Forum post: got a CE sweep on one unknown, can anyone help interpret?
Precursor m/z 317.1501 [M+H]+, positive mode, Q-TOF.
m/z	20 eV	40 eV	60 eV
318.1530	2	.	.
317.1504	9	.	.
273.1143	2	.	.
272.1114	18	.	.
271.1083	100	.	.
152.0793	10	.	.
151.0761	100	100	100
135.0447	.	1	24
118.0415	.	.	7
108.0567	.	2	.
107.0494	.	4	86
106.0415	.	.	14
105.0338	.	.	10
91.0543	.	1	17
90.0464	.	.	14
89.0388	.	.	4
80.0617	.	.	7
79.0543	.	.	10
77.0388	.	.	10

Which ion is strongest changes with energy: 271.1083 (C15H15N2O3+) at the low end, 151.0761 (C9H11O2+) at the high end.
{"fragments": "271.1083 C15H15N2O3+; 151.0761 C9H11O2+; 135.0447 C8H7O2+; 107.0494 C7H7O+; 106.0415 C7H6O+; 91.0543 C7H7+; 90.0464 C7H6+; 79.0543 C6H7+", "formula": "C17H20N2O4", "smiles": "c1(CNc2ccc(C(=O)OCC)nc2)ccc(OC)c(OC)c1"}
